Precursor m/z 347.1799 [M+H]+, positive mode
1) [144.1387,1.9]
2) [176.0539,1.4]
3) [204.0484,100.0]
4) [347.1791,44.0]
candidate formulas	C17H20F2N6 (+2.5 ppm), C19H26N2O2S (+3.2 ppm), C12H27FN2O8 (-7.3 ppm), C10H26N4O9 (+7.6 ppm); 53 CHNOPSFCl formulas within 10 ppm
formula	C19H26N2O2S
precursor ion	C19H27N2O2S+
smiles	CC(C)OC1CCN(C(=O)CCCc2nc3ccccc3s2)CC1
instrument	Bruker timsTOF Pro 2
collision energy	20 eV
ccs	188.1
